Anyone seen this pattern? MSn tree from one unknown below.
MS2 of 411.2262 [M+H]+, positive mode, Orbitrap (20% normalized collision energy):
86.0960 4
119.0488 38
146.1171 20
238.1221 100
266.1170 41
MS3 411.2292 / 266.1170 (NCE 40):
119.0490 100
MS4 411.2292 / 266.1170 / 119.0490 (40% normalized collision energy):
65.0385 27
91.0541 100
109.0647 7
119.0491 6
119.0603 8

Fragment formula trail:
C24H31N2O4+, minus C7H15NO2 gives C17H16NO2+, minus C9H9NO gives C8H7O+
What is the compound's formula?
C24H30N2O4
Inferred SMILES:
COC(=O)C(CC(C)C)NC(=O)C(Cc1ccccc1)NC(=O)c1ccc(C)cc1
